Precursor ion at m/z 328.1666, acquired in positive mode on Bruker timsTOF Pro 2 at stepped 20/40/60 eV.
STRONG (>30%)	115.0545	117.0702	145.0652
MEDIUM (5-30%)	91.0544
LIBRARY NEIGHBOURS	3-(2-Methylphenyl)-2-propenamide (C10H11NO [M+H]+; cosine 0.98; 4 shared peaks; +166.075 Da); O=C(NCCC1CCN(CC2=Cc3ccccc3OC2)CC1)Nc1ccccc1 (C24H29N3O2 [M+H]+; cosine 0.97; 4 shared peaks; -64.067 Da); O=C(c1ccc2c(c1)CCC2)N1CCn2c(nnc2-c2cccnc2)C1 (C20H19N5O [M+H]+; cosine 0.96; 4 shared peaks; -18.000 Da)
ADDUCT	[M+H]+
FORMULA	C18H21N3O3
FRAGMENTS	145.0652 C10H9O+; 117.0702 C9H9+; 115.0545 C9H7+
DIAGNOSTIC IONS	91.0544 = benzyl/tropylium
NAME	(2R,3S)-4-(2,3-dihydro-1H-indene-4-carbonyl)-2-methyl-3-(3-methyl-1,2,4-oxadiazol-5-yl)morpholine
SMILES	C1CCc2cccc(C(=O)N3CCOC(C)C3c3nc(C)no3)c21
